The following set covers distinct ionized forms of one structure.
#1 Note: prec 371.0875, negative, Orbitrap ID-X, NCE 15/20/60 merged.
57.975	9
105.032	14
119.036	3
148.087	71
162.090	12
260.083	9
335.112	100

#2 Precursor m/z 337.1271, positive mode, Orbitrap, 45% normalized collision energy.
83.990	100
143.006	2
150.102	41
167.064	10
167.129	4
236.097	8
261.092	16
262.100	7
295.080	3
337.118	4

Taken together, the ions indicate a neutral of 336.1181 from 371.0875 as [M+Cl]-; 336.1198 from 337.1271 as [M+H]+.
{"formula": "C14H20N6S2", "fragments": "from the [M+H]+ precursor, 295.080 C11H15N6S2+; 262.100 C11H14N6S+; 261.092 C11H13N6S+", "smiles": "CC(C)Cc1cc(-c2nn3c(CSC(C)C)nnc3s2)n[nH]1"}
